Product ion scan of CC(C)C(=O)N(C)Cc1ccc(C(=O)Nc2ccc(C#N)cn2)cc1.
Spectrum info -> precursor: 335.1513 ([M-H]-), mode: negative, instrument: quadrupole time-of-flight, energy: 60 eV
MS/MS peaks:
>30%: 116.0256 [C6H2N3-] / 119.0258 [C6H3N2O-] / 144.0207 [C7H2N3O-] / 235.0760 | 5-30%: 100.0769 [C5H10NO-] / 234.0667 [C14H8N3O-] / 263.0937 [C15H11N4O-] / 89.0148 [C5HN2-] / 247.0607 / 221.0603 / 191.0623 [C13H7N2-] / 207.0809 | <5%: 249.0788 [C14H9N4O-] / 219.0543 / 263.1027
CCS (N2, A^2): 193.4
